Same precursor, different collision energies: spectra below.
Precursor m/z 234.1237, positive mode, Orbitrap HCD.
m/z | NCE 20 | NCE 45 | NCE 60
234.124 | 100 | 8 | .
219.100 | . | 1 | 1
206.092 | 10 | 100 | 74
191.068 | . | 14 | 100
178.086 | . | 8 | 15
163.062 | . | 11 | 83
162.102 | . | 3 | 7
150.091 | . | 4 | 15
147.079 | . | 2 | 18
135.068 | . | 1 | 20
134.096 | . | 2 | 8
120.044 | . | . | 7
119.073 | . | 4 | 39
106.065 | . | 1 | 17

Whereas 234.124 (C12H16N3O2+) is the most intense fragment under gentle conditions, 191.068 (C9H9N3O2+) prevails under harsh ones.
Ion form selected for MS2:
[M+H]+
Q: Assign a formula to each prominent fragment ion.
206.092 C10H12N3O2+, 191.068 C9H9N3O2+, 147.079 C8H9N3+
Molecular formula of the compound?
C12H15N3O2
Structure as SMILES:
c1c(CC)nc2c(c1C(=O)O)c(C)nn2CC
